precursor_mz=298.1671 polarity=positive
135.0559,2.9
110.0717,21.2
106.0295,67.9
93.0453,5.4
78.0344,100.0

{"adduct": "[M+H]+", "formula": "C16H19N5O", "fragments": "110.0717 C5H8N3+, 106.0295 C6H4NO+, 78.0344 C5H4N+", "smiles": "Cc1ccc(NC2CCN(C(=O)c3ccncc3)CC2)nn1", "instrument": "Bruker timsTOF Pro 2", "collision_energy": "60 eV", "ccs": "172.7"}
